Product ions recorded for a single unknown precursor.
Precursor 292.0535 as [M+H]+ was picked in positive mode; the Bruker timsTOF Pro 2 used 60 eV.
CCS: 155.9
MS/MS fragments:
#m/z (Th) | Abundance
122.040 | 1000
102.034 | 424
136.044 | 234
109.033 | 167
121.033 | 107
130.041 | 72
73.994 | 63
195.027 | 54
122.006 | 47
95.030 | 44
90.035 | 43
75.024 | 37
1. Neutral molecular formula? C11H9F4N3S
2. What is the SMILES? n1nc(SC(C)C(F)(F)F)[nH]c1-c1ccccc1F
3. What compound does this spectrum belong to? 3-(2-fluorophenyl)-5-[(1,1,1-trifluoropropan-2-yl)sulfanyl]-4H-1,2,4-triazole
